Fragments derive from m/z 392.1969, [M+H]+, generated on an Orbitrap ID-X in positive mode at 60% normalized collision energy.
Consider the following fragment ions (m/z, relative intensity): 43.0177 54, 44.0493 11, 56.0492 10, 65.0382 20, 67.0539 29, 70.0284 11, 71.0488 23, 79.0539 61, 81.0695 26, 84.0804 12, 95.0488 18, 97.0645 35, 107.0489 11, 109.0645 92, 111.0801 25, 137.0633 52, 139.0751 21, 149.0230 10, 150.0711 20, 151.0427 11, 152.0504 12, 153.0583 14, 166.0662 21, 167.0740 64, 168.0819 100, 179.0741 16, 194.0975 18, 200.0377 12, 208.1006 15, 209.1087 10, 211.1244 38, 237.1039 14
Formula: C20H26FN3O4
Groups: methoxy; aniline nitrogen; urea; benzene ring; piperazine; furan; aryl fluoride
Smiles: c1(C)ccc(C(COC)NC(=O)N2CCN(c3ccc(F)c(OC)c3)CC2)o1
